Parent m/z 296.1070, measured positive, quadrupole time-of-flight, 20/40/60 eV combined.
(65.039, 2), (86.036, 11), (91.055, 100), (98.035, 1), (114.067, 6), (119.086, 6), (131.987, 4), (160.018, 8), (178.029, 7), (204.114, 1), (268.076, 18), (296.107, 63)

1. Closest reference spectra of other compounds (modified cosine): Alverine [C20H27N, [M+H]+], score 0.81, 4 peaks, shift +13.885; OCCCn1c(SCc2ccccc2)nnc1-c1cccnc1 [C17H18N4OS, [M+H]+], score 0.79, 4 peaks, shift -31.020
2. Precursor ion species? [M+H]+
3. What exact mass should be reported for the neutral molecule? 295.0991
4. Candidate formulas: C13H17N3O3S (+2.2 ppm), C10H15F6NO2 (-3.3 ppm), C12H20Cl2FN3 (-7.1 ppm); 34 CHNOPSFCl formulas within 10 ppm
5. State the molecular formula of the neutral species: C13H17N3O3S
6. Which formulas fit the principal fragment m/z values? 268.076 C11H14N3O3S+, 131.987 C2H2N3O2S+, 119.086 C9H11+, 114.067 C4H8N3O+, 91.055 C7H7+, 86.036 C2H4N3O+
7. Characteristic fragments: 91.055 = benzyl/tropylium
8. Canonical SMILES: CCn1c(O)nnc1S(=O)(=O)CCCc1ccccc1
